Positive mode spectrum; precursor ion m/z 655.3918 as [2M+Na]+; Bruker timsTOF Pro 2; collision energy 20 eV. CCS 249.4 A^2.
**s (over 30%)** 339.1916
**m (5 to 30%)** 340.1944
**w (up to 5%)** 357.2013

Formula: C16H24N6O
Precursor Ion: C32H48N12NaO2+
